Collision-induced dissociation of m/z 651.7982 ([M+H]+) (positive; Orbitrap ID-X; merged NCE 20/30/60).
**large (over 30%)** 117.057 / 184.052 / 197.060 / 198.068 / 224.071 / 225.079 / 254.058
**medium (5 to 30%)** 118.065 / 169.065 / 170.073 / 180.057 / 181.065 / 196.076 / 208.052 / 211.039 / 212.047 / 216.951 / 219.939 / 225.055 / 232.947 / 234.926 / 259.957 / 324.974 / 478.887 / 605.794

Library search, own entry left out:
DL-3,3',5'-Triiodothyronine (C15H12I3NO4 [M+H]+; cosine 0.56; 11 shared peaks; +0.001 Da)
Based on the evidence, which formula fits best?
C15H12I3NO4
Which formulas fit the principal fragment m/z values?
478.887 C14H11I2NO2+; 259.957 C8H7INO+; 219.939 C6H5IO+
Likely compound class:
Amino acids, peptides, and analogues
Biosynthetic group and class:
Amino acids and Peptides; Small peptides
Inferred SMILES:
NC(Cc1cc(I)c(Oc2ccc(O)c(I)c2)c(I)c1)C(=O)O
Q: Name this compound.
liothyronine
Organism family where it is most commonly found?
Hominidae
